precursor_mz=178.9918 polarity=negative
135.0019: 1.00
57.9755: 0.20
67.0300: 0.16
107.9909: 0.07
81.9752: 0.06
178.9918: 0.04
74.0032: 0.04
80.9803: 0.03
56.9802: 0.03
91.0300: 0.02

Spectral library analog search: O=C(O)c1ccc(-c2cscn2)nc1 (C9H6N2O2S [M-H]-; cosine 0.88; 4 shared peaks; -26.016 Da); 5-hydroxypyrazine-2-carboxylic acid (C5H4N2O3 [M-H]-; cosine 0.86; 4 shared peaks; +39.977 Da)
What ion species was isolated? [M-H]-
What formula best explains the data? C7H4N2O2S
Neutral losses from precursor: CO2 (carbon dioxide) to 135.0019
What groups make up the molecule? carboxylic acid; thiophene; pyrimidine
Propose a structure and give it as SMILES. O=C(O)c1ncnc2sccc12
Which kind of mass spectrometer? Orbitrap ID-X, MSn scans merged into one pseudo-MS2
Collision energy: stepped or merged NCE 15/20/40/60
